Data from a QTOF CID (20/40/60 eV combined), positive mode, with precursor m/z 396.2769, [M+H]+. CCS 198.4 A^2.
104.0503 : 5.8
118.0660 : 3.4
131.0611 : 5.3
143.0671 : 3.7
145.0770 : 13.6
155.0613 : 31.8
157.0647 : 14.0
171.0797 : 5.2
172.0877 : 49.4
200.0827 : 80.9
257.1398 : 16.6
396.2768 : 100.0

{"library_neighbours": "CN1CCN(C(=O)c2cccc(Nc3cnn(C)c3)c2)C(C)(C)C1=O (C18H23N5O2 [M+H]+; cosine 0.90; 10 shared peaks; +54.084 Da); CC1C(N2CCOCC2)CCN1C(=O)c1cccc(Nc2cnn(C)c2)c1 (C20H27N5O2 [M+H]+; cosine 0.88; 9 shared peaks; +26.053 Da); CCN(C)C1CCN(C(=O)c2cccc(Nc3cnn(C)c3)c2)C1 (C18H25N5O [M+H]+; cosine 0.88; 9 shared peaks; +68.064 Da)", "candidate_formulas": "C21H38N3O2P (-1.4 ppm), C15H35ClFN9 (+2.1 ppm), C23H33N5O (+2.8 ppm), C23H41NS2 (+4.0 ppm), C15H37N7O3S (+4.5 ppm); 25 CHNOPSFCl formulas within 10 ppm", "formula": "C23H33N5O", "precursor_ion": "C23H34N5O+", "fragments": "257.1398 C14H17N4O+; 200.0827 C11H10N3O+; 172.0877 C10H10N3+; 157.0647 C11H9O+; 155.0613 C10H7N2+; 145.0770 C9H9N2+; 131.0611 C8H7N2+; 104.0503 C7H6N+", "smiles": "Cn1cc(Nc2cccc(C(=O)N3CCCN(CC4CCCCC4)CC3)c2)cn1"}
